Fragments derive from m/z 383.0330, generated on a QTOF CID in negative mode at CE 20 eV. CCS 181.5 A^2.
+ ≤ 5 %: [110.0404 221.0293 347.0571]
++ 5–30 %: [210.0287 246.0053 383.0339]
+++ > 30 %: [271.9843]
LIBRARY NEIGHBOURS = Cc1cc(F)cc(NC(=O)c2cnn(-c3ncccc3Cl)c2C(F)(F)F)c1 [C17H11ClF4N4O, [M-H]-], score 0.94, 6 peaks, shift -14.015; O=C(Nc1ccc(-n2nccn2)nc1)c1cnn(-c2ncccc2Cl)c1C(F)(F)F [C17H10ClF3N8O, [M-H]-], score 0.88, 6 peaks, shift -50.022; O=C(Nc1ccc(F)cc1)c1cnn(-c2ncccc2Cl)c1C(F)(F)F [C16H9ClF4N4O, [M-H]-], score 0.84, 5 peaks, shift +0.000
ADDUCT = [M-H]-
NEUTRAL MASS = 384.0401
CANDIDATE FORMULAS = C16H9ClF4N4O (+0.5 ppm), C27H9FS (-1.6 ppm), C16H17ClF4S2 (+1.7 ppm), C9H6ClF5N10 (+4.5 ppm), C19H14ClN2O3P (-7.2 ppm); 221 CHNOPSFCl formulas within 10 ppm
FORMULA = C16H9ClF4N4O
FRAGMENTS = 271.9843 C10H2ClF3N3O-; 246.0053 C9H4ClF3N3-; 210.0287 C9H3F3N3-; 110.0404 C6H5FN-
SMILES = O=C(Nc1cccc(F)c1)c1cnn(-c2ncccc2Cl)c1C(F)(F)F
NAME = 1-(3-chloropyridin-2-yl)-N-(3-fluorophenyl)-5-(trifluoromethyl)-1H-pyrazole-4-carboxamide
